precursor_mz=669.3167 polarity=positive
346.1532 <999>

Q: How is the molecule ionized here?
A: [2M+Na]+
Q: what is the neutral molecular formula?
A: C19H21N3O2
Q: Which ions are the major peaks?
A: 346.1532 C19H21N3NaO2+
Q: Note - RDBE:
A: 11
Q: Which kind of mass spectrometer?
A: Bruker timsTOF Pro 2
Q: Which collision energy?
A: 20 eV
Q: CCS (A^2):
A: 259.0
